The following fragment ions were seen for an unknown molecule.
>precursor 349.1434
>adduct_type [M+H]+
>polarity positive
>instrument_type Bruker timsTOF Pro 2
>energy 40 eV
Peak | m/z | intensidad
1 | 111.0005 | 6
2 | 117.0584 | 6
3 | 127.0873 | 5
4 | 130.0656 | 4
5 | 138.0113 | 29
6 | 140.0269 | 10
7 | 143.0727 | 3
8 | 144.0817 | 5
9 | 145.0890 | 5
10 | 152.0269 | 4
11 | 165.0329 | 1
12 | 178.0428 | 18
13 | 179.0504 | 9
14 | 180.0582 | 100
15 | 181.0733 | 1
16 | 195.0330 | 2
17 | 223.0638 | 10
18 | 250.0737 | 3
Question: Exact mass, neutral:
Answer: 348.1353
Question: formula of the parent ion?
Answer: C17H22ClN4O2+
Question: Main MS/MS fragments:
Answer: 223.0638 C11H12ClN2O+; 180.0582 C10H11ClN+; 178.0428 C10H9ClN+; 145.0890 C10H11N+; 140.0269 C7H7ClN+; 138.0113 C7H5ClN+; 117.0584 C8H7N+; 111.0005 C6H4Cl+
Question: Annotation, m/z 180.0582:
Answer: C10H11ClN+
Question: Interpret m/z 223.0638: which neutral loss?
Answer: C6H10N2O
Question: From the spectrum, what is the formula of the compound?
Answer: C17H21ClN4O2
Question: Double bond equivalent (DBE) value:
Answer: 9
Question: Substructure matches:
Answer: amide; tertiary amine; aniline nitrogen; benzene ring; pyrrolidine; aryl chloride
Question: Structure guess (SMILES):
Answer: CN(C)Cc1cc(C(=O)NC2CCN(c3ccc(Cl)cc3)C2)no1
